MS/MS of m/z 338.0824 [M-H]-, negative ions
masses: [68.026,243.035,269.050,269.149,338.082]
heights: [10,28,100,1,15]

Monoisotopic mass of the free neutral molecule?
339.0902
Formulas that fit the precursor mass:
C11H19Cl2F4N3 (+1.4 ppm), C15H13N7OS (-1.6 ppm), C15H10FN7O2 (+4.9 ppm), C14H20ClF2NO2S (+7.5 ppm), C7H17F4N7S2 (-7.7 ppm); 85 CHNOPSFCl formulas within 10 ppm
Formula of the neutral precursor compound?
C15H13N7OS
Formula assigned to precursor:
C15H12N7OS-
Propose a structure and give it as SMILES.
O=c1[nH]c(SCCn2cncn2)nc2c1cnn2-c1ccccc1
Title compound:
1-phenyl-6-{[2-(1H-1,2,4-triazol-1-yl)ethyl]sulfanyl}-1H,4H,5H-pyrazolo[3,4-d]pyrimidin-4-one
Which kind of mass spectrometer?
Bruker timsTOF Pro 2
CE:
20 eV
Collision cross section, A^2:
178.4
